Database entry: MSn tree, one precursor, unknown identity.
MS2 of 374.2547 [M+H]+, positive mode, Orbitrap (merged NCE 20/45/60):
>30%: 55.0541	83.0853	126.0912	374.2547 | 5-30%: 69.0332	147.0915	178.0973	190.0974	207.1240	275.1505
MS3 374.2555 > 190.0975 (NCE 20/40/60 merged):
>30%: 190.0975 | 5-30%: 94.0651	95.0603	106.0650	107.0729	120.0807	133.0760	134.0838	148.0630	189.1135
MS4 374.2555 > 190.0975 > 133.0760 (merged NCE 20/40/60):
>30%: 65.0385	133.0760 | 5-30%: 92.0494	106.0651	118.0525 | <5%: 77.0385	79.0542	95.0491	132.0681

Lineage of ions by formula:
C20H32N5O2+ -(C10H20N2O)-> C10H12N3O+ -(C2H3NO)-> C8H9N2+
Q: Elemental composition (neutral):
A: C20H31N5O2
Q: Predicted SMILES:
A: CC1CCN(C(=O)N2CC(CNC(=O)C3CC3)C(c3cncn3C)C2)CC1
